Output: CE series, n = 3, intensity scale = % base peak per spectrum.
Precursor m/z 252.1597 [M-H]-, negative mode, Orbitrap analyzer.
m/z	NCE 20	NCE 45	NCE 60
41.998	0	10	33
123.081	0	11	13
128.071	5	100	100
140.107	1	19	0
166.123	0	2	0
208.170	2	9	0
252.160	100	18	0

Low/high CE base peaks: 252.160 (C14H22NO3-) / 128.071 (C6H10NO2-).
Question: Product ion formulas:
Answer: 140.107 C8H14NO-; 128.071 C6H10NO2-; 123.081 C8H11O-; 41.998 CNO-
Question: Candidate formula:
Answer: C14H23NO3
Question: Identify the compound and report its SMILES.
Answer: CC1(C)C(C(=O)N2CCC(C(=O)O)CC2)C1(C)C
